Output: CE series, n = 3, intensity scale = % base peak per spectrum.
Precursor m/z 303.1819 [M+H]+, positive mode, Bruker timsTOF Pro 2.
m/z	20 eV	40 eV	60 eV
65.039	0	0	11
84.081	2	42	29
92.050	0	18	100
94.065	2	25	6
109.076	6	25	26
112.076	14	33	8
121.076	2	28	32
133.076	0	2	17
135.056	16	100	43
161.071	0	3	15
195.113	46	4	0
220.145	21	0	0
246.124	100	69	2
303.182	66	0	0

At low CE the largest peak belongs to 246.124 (C13H16N3O2+); by high CE, 92.050 (C6H6N+) is largest.
Question: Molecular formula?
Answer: C16H22N4O2
Question: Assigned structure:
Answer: C1(NC(=O)N2CCCC(C(=O)Nc3ccc(C)cn3)C2)CC1
